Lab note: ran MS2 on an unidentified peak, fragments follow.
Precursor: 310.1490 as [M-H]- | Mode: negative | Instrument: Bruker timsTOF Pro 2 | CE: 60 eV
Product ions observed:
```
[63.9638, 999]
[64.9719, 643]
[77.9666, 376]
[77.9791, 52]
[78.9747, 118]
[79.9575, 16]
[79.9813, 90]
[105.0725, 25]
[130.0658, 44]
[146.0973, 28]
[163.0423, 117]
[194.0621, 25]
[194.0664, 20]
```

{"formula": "C16H25NO3S", "smiles": "Cc1cc(C)cc(C(C)NS(=O)(=O)CC2CCOCC2)c1"}
